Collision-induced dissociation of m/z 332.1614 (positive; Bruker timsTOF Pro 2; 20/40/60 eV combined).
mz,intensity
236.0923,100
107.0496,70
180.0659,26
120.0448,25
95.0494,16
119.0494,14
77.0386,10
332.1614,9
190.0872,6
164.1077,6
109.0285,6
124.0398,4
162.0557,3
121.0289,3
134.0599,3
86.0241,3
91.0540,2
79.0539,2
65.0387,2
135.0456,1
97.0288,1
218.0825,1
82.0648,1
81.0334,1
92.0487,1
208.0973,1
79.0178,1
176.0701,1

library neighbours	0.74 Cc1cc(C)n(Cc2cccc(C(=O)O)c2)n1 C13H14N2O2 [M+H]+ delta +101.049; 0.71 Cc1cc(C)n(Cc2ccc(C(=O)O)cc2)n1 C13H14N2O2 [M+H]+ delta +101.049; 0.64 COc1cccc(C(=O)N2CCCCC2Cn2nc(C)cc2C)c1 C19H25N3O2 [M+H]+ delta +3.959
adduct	[M+H]+
formula	C17H21N3O4
fragments	236.0923 C12H14NO4+, 190.0872 C11H12NO2+, 180.0659 C9H10NO3+, 164.1077 C10H14NO+, 120.0448 C7H6NO+, 109.0285 C6H5O2+, 95.0494 C6H7O+, 77.0386 C6H5+
smiles	Cc1cc(C)n(Cc2ccc(C(=O)NC3(CC(=O)O)CCC3)o2)n1
